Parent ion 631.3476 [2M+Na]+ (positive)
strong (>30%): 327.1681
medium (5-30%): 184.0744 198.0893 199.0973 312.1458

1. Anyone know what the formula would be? C17H24N2O3
2. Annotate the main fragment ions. 327.1681 C17H24N2NaO3+; 198.0893 C11H13NNaO+; 184.0744 C10H11NNaO+
3. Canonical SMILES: COc1ccc(C)c2c1N(CC(=O)N1CCOCC1)CCC2
4. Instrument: Bruker timsTOF Pro 2
5. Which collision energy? 60 eV
6. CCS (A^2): 245.5
